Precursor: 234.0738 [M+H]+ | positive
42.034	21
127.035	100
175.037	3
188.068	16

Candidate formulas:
C10H10F3NO2 (+0.7 ppm), C8H15N3OS2 (+3.7 ppm), C13H12FNS (-4.0 ppm), C7H11F4NO3 (-4.2 ppm), C5H11ClF3N5 (+4.4 ppm); 6 CHNOPSFCl formulas within 5 ppm
Deduce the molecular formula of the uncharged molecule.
C10H10F3NO2
Peak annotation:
188.068 C9H9F3N+; 175.037 C8H6F3O+; 127.035 C7H5F2+; 42.034 C2H4N+
In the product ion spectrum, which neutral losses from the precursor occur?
CH2O2 (formic acid (or H2O + CO)) to 188.068
Calculate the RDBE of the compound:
5
List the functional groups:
carboxylic acid; secondary amine; benzene ring; trifluoromethyl
Q: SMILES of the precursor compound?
CNC(C(=O)O)c1ccc(C(F)(F)F)cc1
Which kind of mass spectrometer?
Orbitrap ID-X
Energy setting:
NCE 60%
